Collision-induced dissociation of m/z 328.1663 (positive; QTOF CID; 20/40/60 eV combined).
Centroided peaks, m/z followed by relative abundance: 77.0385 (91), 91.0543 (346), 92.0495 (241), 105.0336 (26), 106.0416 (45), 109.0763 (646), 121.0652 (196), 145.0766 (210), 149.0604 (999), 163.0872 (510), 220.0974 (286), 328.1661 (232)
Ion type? [M+H]+. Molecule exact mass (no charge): 327.1583. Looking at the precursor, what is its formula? C18H22N3O3+. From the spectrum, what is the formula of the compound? C18H21N3O3. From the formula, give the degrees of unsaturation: 10. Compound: 3-[(3-methoxy-4-methylphenyl)formamido]-N-(5-methylpyridin-2-yl)propanamide. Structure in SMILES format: COc1cc(C(=O)NCCC(=O)Nc2ccc(C)cn2)ccc1C.
